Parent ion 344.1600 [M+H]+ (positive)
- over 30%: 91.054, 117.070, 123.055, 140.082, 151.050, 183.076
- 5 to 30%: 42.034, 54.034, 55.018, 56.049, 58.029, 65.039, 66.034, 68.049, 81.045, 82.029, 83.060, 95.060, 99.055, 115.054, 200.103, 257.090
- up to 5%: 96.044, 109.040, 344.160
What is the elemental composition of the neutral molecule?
C18H21N3O4
Notable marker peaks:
91.054 = benzyl/tropylium
What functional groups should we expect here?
ester, amide, methoxy, benzene ring, pyrazole
Propose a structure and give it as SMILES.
COC(=O)C(Cc1c[nH]n(C)c1=O)NC(=O)C1Cc2ccccc2C1
Which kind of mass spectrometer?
Orbitrap ID-X, MSn scans merged into one pseudo-MS2
Which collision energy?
NCE 20/30/40/60 merged
